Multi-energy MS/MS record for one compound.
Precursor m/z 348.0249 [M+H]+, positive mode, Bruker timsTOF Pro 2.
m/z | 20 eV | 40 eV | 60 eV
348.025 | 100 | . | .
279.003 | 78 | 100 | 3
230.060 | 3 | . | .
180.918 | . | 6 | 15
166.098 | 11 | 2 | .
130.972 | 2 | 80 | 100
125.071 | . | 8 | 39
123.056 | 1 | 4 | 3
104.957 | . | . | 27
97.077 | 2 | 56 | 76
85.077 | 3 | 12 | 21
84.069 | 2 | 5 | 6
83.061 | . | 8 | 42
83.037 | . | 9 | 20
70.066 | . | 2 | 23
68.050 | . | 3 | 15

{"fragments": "279.003 C9H12ClN2O2S2+; 180.918 C4H2ClO2S2+; 166.098 C8H12N3O+; 125.071 C6H9N2O+; 97.077 C5H9N2+; 85.077 C4H9N2+; 83.061 C4H7N2+; 83.037 C4H5NO+", "formula": "C12H14ClN3O3S2", "smiles": "O=S(=O)(c1ccc(Cl)s1)N1CCN(Cc2ccon2)CC1"}
